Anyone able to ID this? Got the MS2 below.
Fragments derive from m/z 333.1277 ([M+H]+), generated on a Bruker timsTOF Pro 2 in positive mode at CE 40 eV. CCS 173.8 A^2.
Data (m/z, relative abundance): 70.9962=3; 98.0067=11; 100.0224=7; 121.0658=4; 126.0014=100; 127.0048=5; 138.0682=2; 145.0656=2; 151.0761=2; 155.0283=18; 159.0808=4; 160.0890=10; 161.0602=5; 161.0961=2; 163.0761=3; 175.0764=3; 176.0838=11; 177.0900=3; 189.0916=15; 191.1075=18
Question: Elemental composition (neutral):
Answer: C17H20N2O3S
Question: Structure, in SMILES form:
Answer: COc1cc(CC2CN(C(=O)c3scnc3C)C2)cc(OC)c1
